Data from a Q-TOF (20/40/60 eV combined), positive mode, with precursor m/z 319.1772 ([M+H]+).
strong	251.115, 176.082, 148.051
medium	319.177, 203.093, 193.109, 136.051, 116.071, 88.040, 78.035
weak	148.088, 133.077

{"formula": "C16H22N4O3", "smiles": "O=C(COC1CCCC1)NCCCn1nc2ccccn2c1=O"}
